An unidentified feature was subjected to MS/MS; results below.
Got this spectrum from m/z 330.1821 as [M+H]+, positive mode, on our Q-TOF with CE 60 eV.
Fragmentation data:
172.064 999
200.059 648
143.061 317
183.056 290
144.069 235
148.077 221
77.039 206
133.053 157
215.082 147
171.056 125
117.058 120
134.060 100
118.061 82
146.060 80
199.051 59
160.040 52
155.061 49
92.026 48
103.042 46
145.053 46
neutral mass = 329.1739
precursor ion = C18H24N3O3+
fragments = 215.082 C12H11N2O2+, 200.059 C11H8N2O2+, 183.056 C11H7N2O+, 172.064 C10H8N2O+, 171.056 C10H7N2O+, 144.069 C9H8N2+, 143.061 C9H7N2+, 77.039 C6H5+
diagnostic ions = 77.039 = phenyl
formula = C18H23N3O3
rdbe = 9
groups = amide; methoxy; benzene ring; morpholine; pyrazole
smiles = COc1ccccc1-n1ncc(C(=O)N2CC(C)OC(C)C2)c1C
